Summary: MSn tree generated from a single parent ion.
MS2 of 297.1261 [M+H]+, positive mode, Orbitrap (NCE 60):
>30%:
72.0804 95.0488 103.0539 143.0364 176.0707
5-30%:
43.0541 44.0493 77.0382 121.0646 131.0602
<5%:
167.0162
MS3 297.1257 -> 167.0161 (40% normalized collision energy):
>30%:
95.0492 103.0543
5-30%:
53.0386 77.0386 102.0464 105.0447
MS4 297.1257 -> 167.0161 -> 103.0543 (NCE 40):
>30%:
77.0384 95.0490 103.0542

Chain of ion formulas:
C14H21N2O3S+ -(C6H14N2O)-> C8H7O2S+ -(O2S)-> C8H7+
- Formula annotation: C14H20N2O3S
- Compound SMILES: C=Cc1ccc(S(=O)(=O)N(CCC)CC(=O)NC)cc1
